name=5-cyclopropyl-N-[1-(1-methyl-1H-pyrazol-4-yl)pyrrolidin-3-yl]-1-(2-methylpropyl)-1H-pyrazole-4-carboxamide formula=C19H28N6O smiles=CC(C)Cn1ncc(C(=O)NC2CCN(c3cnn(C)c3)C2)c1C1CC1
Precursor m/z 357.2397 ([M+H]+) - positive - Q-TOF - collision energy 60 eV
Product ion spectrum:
80.0496	535
92.0370	23
107.0609	999
108.0447	33
108.0558	30
135.0557	261
163.1237	59
191.1181	26
